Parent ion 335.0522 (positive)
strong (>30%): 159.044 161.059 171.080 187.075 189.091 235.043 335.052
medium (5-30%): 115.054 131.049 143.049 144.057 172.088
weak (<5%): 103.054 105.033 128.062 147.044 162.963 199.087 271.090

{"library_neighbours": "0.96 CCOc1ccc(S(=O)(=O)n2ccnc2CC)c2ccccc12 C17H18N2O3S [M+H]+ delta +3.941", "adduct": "[M+H]+", "formula": "C15H14N2O3S2", "fragments": "235.043 C12H11O3S+, 171.080 C12H11O+, 115.054 C9H7+", "smiles": "CCOc1ccc(S(=O)(=O)Nc2nccs2)c2ccccc12", "name": "4-ethoxy-N-(1,3-thiazol-2-yl)-1-naphthalenesulfonamide", "instrument": "Orbitrap ID-X", "collision_energy": "merged NCE 20/30/60"}
